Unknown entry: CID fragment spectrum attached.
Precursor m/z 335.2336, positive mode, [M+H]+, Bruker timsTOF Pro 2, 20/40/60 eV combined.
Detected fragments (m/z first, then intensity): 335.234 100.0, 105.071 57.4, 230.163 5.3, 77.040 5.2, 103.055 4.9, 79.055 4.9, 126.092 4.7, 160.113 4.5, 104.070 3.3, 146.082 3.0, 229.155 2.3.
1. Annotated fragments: 230.163 C11H22N2O3+; 105.071 C8H9+; 103.055 C8H7+; 79.055 C6H7+; 77.040 C6H5+
2. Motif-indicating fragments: 77.040 = phenyl
3. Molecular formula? C19H30N2O3
4. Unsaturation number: 6
5. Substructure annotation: amide; tertiary amine; benzene ring; morpholine
6. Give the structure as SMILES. Cc1cccc(CN2CC(COCC(=O)N(C)C)OC(C)(C)C2)c1
